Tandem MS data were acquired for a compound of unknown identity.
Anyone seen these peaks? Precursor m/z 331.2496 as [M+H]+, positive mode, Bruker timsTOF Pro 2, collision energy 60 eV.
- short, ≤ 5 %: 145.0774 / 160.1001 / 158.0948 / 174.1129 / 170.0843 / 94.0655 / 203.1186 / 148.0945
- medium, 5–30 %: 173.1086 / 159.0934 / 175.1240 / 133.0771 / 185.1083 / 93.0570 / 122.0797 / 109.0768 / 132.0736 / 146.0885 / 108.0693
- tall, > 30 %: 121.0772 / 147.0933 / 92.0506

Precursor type [M+H]+; M(neutral) = 331.2496 - 1.0073 = 330.2423 Da.
Only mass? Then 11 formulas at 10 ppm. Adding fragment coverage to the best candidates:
C19H30N4O +1.1 ppm, 91%
C9H28F2N10O +2.3 ppm, 16%
C16H31FN4O2 -2.4 ppm, 12%
C12H27FN10 +5.8 ppm, 62%
With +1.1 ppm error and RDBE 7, C19H30N4O fits the fragments better than the alternatives.
Interpretation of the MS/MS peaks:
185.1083 C12H13N2+, loss of C7H18N2O
175.1240 C11H15N2+, loss of C8H16N2O
173.1086 C11H13N2+, loss of C8H18N2O
159.0934 C10H11N2+, loss of C9H20N2O
147.0933 C9H11N2+, loss of C10H20N2O
133.0771 C8H9N2+, loss of C11H22N2O
121.0772 C7H9N2+, loss of C12H22N2O
109.0768 C6H9N2+, loss of C13H22N2O
92.0506 C6H6N+, loss of C13H25N3O
Matched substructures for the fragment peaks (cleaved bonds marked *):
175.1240 *C1CCN(c2ccc(C)cn2)CC1
173.1086 *C1CCN(c2ccc(C)cn2)CC1
159.0934 *c1ccc(N2CCC(*)CC2)nc1
92.0506 *c1ccc(C)cn1
The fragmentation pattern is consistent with Cc1ccc(N2CCC(C(=O)N3CCC(CN(C)C)C3)CC2)nc1, formula C19H30N4O.
